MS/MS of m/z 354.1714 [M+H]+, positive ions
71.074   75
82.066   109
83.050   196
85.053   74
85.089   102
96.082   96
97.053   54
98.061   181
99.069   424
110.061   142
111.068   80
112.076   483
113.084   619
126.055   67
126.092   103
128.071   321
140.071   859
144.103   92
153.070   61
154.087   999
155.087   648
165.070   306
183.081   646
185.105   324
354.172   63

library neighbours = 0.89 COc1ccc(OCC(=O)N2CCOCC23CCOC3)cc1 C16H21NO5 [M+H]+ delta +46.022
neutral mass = 353.1627
formula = C21H23NO4
fragments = 155.087 C12H11+; 154.087 C8H12NO2+; 140.071 C7H10NO2+
smiles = C1CC2(COCCN2C(=O)COc2ccccc2-c2ccccc2)CO1
instrument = Bruker timsTOF Pro 2
collision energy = 40 eV
